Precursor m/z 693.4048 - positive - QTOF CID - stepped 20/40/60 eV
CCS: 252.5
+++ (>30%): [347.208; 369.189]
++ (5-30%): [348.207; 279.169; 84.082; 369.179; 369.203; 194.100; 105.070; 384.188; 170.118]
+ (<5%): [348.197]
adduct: [2M+H]+
neutral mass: 346.1980
formula: C16H25F3N4O
smiles: CC(C)(C)CC(NC(=O)N1CCCCC1c1cn[nH]c1)C(F)(F)F
